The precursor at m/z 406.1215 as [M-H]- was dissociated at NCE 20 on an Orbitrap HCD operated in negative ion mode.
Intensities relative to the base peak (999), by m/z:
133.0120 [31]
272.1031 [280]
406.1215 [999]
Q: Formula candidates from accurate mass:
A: C23H22NO4P (+0.3 ppm), C13H20F2N7O4P (+1.3 ppm), C14H17N9O6 (-3.4 ppm), C22H21N3O3S (-3.9 ppm); 81 CHNOPSFCl formulas within 5 ppm
Q: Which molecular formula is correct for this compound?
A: C22H21N3O3S
Q: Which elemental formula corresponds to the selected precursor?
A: C22H20N3O3S-
Q: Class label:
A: Benzothiophenes / 1-benzothiophenes
Q: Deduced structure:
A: O=C(NC1CCCCNC1=O)c1ccccc1NC(=O)c1cc2ccccc2s1
Q: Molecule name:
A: ANA-12
